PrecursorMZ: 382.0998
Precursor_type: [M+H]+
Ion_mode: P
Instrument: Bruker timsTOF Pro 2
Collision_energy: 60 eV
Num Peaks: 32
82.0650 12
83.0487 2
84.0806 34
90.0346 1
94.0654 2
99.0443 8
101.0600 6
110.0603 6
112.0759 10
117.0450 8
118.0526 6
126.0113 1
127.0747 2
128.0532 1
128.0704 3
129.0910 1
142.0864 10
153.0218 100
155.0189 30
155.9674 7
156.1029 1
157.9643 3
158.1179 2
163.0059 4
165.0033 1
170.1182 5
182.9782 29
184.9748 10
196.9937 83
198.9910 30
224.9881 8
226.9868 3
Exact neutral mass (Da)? 381.0914
Precursor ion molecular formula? C17H21ClN3O3S+
Can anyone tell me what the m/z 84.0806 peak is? C5H10N+
What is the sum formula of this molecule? C17H20ClN3O3S
Anyone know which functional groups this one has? ester; amide; thioether; benzene ring; piperidine; imidazole; aryl chloride
Candidate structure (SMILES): CCOC(=O)C1CCCN(C(=O)CSc2nc3cc(Cl)ccc3[nH]2)C1
